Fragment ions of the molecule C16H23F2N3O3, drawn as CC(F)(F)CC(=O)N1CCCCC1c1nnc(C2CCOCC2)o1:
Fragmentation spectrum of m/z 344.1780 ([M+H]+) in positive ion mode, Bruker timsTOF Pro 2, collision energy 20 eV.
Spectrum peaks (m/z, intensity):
[84.082=229 [C5H10N+], 109.077=95 [C6H9N2+], 155.082=592, 170.098=32, 190.105=1000 [C9H14F2NO+], 238.155=33 [C12H20N3O2+], 241.099=25, 261.106=30, 324.173=67 [C16H23FN3O3+], 344.178=591 [C16H24F2N3O3+]]
